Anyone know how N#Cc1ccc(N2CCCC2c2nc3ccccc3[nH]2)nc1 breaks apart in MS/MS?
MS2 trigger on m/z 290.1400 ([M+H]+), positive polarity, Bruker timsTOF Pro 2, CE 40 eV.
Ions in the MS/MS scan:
strong, over 30%: [171.093,172.088]
medium, 5 to 30%: [103.029,119.061,156.069,157.065]
weak, up to 5%: [130.041,132.057]
